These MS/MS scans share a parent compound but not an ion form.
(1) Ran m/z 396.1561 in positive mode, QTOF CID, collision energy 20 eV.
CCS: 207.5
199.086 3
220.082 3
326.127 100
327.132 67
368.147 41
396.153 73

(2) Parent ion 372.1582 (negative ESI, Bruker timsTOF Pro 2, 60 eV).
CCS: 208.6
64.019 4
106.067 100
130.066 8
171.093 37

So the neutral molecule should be 373.1669 from 396.1561 as [M+Na]+, 373.1655 from 372.1582 as [M-H]-.
State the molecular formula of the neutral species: C20H19N7O. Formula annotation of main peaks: from the [M-H]- precursor, 171.093 C11H11N2-, 106.067 C7H8N-, 64.019 C4H2N-. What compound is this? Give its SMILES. Cc1ccc(-n2nc(C(=O)NC(c3ccccc3)c3nnn[nH]3)cc2C)cc1. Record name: 5-methyl-1-(4-methylphenyl)-N-[phenyl(1H-1,2,3,4-tetrazol-5-yl)methyl]-1H-pyrazole-3-carboxamide.
